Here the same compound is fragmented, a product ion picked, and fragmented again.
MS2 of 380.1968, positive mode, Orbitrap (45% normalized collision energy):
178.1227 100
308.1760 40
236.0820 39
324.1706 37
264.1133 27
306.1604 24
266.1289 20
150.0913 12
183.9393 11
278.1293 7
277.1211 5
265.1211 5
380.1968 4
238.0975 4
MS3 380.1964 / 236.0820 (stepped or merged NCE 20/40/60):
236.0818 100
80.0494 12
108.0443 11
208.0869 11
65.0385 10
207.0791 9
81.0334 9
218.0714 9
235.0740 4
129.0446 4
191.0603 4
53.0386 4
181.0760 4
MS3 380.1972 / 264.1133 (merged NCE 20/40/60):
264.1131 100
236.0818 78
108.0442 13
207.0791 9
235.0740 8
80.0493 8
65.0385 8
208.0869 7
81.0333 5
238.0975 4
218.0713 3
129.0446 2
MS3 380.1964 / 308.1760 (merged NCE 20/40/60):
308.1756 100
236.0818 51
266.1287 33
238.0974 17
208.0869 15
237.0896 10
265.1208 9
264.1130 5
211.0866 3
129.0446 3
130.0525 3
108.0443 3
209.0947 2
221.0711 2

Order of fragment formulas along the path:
C22H26N3O3+, minus C6H12O2 gives C16H14N3O+
C22H26N3O3+, minus C3H4O2 gives C19H22N3O+
Anyone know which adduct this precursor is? [M+H]+
What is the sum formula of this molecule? C22H25N3O3
Best-matching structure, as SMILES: CCCN(c1ccc(OCC)cc1)c1nc(C(=O)OCC)nc2ccccc12
